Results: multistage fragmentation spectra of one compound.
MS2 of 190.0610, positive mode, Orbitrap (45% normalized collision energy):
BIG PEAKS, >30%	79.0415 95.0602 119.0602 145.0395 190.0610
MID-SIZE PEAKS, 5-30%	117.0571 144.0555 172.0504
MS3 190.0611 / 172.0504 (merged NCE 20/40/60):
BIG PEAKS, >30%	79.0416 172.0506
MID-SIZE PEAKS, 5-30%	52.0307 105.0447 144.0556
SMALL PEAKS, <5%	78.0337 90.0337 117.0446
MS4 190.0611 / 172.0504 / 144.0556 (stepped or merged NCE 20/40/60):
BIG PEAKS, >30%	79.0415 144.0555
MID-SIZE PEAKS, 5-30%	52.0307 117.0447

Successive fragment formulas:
C9H8N3O2+, minus H2O gives C9H6N3O+, minus CO gives C8H6N3+
adduct	[M+H]+
formula	C9H7N3O2
smiles	O=C(O)c1cnn(-c2ccncc2)c1
